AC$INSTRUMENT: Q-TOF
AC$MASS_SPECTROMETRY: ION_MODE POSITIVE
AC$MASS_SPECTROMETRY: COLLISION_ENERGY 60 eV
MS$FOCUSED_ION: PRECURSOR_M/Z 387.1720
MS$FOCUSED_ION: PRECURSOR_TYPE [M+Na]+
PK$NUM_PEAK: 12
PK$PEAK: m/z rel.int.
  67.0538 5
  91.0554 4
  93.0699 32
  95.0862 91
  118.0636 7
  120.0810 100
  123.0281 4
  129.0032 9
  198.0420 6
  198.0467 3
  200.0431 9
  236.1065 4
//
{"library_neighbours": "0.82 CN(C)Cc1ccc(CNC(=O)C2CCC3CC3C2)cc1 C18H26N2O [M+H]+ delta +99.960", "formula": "C19H28N2O3S", "fragments": "123.0281 C7H7S+, 120.0810 C8H10N+, 118.0636 C6H9NNa+, 95.0862 C7H11+, 93.0699 C7H9+, 91.0554 C7H7+, 67.0538 C5H7+", "smiles": "c1ccc(CNC(=O)C2CC3CCC2C3)c(CS(=O)(=O)NC(C)C)c1"}
